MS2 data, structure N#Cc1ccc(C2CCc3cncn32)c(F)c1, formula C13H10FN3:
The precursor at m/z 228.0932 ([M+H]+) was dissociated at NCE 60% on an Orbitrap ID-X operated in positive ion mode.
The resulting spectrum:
+++ (>30%): 81.0446 [C4H5N2+]
++ (5-30%): 54.0338, 134.0403 [C8H5FN+]
